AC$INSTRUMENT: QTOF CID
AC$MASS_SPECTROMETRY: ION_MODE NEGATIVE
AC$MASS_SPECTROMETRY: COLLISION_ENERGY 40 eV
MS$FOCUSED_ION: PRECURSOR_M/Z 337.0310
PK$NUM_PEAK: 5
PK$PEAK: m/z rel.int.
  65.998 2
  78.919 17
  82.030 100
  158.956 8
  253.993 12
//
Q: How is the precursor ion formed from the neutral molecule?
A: [M-H]-
Q: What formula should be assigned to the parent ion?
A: C13H14BrN4O2-
Q: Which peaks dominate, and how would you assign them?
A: 253.993 C9H9BrN3O-, 158.956 C4H4BrN2-, 82.030 C4H4NO-, 78.919 Br-
Q: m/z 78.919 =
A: Br-
Q: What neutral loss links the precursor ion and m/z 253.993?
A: C4H5NO
Q: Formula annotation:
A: C13H15BrN4O2
Q: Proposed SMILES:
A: Cc1cc(C2CCCN2C(=O)c2[nH]nc(C)c2Br)no1
